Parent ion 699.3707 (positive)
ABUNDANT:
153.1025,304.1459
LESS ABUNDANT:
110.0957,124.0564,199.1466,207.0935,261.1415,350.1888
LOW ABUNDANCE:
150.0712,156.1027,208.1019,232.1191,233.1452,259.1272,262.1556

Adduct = [2M+H]+
Formula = C18H24FN3O3
Name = ethyl N-{1-[1-(2-fluorophenyl)-2-oxopyrrolidin-3-yl]piperidin-4-yl}carbamate
Smiles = CCOC(=O)NC1CCN(C2CCN(c3ccccc3F)C2=O)CC1
Instrument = Bruker timsTOF Pro 2
Collision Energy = 60 eV
Ccs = 259.3
